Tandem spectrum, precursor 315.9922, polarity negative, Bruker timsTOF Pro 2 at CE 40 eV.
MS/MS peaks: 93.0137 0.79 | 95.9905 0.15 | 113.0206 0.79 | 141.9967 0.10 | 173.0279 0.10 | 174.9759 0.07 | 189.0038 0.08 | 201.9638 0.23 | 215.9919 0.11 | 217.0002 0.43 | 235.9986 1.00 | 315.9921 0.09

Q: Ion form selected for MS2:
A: [M-H]-
Q: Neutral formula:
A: C12H9F2NO3S2
Q: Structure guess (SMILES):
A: CS(=O)(=O)c1ccsc1NC(=O)c1ccc(F)cc1F
Q: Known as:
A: 2,4-difluoro-N-(3-methanesulfonylthiophen-2-yl)benzamide
